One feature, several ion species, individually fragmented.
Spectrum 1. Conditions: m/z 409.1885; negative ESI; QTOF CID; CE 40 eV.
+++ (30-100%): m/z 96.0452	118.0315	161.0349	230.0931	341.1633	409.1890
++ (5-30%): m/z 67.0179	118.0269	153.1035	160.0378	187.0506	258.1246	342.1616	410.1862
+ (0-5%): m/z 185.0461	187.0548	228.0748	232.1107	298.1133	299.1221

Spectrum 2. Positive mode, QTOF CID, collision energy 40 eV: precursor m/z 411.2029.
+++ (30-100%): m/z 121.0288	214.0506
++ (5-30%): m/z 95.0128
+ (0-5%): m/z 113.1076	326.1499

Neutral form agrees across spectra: 410.1958 from 409.1885 as [M-H]-; 410.1956 from 411.2029 as [M+H]+.
FORMULA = C22H26N4O4
FRAGMENTS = from the [M-H]- precursor, 341.1633 C18H21N4O3-; 230.0931 C12H12N3O2-; 161.0349 C8H5N2O2-; 118.0315 C7H4NO-; 96.0452 C5H6NO-
NAME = N-(4-{4-[1-(cyclopropylcarbamoyl)ethyl]piperazine-1-carbonyl}phenyl)furan-2-carboxamide
SMILES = CC(C(=O)NC1CC1)N1CCN(C(=O)c2ccc(NC(=O)c3ccco3)cc2)CC1
